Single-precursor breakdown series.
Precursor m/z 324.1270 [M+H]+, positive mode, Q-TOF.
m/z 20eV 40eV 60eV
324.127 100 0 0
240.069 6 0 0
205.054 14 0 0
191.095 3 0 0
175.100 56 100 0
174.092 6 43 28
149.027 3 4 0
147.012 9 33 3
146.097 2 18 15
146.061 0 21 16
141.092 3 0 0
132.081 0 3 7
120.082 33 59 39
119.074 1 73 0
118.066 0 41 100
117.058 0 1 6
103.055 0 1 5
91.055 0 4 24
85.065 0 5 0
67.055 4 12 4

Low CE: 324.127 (C16H22NO4S+) most intense. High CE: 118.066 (C8H8N+) most intense.
- Product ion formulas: 205.054 C8H13O4S+, 175.100 C11H13NO+, 174.092 C11H12NO+, 147.012 C5H7O3S+, 146.097 C10H12N+, 146.061 C9H8NO+, 120.082 C8H10N+, 119.074 C8H9N+
- Best-fit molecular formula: C16H21NO4S
- Output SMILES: CC(C(=O)N1CCc2ccccc21)S(=O)(=O)CC1CCCO1
